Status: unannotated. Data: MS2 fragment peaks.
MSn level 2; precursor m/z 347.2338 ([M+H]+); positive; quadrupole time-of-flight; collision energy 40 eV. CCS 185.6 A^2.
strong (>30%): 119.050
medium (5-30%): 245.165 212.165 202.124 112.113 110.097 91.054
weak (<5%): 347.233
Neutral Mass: 346.2256
Fragments: 245.165 C15H21N2O+, 119.050 C8H7O+, 91.054 C7H7+
Formula: C20H30N2O3
Groups: amide, tertiary amine, benzene ring, piperidine
Smiles: N1(CCOCC2CCCO2)CCC(NC(=O)c2ccccc2C)CC1
